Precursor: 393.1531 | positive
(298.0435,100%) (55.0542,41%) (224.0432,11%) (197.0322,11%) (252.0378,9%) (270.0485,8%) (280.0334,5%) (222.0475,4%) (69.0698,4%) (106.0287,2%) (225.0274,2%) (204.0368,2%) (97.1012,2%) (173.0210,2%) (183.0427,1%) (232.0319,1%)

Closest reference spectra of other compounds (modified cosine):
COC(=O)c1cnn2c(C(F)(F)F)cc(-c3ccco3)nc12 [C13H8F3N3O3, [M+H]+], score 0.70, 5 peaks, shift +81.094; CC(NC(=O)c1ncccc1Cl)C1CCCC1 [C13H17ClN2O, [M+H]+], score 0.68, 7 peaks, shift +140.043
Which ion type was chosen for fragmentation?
[M+H]+
Determine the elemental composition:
C19H19F3N4O2
Formula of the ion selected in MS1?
C19H20F3N4O2+
Report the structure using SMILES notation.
n12nc(C(=O)N3C(C)CCCC3C)cc1nc(-c1ccco1)cc2C(F)(F)F
Instrument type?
Orbitrap ID-X
Collision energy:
NCE 60
